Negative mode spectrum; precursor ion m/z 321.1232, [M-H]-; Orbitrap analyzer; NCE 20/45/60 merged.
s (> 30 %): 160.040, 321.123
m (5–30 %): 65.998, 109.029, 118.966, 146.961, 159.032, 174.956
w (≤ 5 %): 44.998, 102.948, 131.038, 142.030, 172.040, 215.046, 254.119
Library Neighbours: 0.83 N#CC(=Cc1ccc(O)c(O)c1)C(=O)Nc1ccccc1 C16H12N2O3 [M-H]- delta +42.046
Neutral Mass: 322.1317
Candidate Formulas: C12H15FN8O2 (+0.9 ppm), C7H18F4N8S (-2.0 ppm), C17H20F2N2S (-3.3 ppm), C11H19F5N2O3 (-3.4 ppm), C19H18N2O3 (-3.9 ppm); 25 CHNOPSFCl formulas within 5 ppm
Formula: C19H18N2O3
Smiles: N#CC(=Cc1ccc(O)c(O)c1)C(=O)NCCCc1ccccc1
Name: TYRPHOSTIN AG 555
